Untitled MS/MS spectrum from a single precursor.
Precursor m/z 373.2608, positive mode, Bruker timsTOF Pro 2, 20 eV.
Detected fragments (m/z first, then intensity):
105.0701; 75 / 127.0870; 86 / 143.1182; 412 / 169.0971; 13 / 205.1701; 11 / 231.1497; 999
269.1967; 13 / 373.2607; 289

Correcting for [M+H]+, the parent compound comes out at 373.2608 - 1.0073 = 372.2535 Da.
With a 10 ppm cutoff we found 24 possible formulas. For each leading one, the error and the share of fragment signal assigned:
C12H34FN8O2P +2.4 ppm, 90%
C21H32N4O2 +2.7 ppm, 98%
C11H30F2N10O2 +3.8 ppm, 90%
C14H29FN10O +6.8 ppm, 37%
Given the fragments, C21H32N4O2 is the most plausible formula (+2.7 ppm; RDBE 8).
Breaking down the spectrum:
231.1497 C14H19N2O+, loss of C7H14N2O
143.1182 C7H15N2O+, loss of C14H18N2O
127.0870 C6H11N2O+, loss of C15H22N2O
105.0701 C8H9+, loss of C13H24N4O2
Fragment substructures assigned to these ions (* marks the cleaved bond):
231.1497 *C(=O)NC1CCN(C(C)c2ccccc2)CC1
143.1182 *NC1CCCC1C(=O)NC
105.0701 *C(C)c1ccccc1
Best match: N-methyl-2-({[1-(1-phenylethyl)piperidin-4-yl]carbamoyl}amino)cyclopentane-1-carboxamide (C21H32N4O2), SMILES CNC(=O)C1CCCC1NC(=O)NC1CCN(C(C)c2ccccc2)CC1
